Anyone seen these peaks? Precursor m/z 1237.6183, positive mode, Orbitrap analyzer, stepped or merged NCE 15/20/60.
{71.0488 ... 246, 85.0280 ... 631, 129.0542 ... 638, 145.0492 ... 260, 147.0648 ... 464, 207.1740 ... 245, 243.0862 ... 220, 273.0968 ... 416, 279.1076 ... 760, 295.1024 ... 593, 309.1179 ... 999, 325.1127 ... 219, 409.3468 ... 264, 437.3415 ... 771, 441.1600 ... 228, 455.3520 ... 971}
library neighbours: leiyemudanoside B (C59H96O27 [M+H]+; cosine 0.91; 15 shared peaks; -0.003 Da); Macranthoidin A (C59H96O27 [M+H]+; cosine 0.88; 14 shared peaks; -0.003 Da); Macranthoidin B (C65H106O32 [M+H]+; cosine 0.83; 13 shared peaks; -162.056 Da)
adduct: [M+H]+
neutral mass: 1236.6139
formula: C59H96O27
precursor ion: C59H97O27+
class: Prenol lipids
name: Cauloside F
smiles: CC1OC(OCC2OC(OCC3OC(OC(=O)C45CCC(C)(C)CC4C4=CCC6C7(C)CCC(OC8OCC(O)C(O)C8OC8OC(CO)C(O)C(O)C8O)C(C)(CO)C7CCC6(C)C4(C)CC5)C(O)C(O)C3O)C(O)C(O)C2O)C(O)C(O)C1O
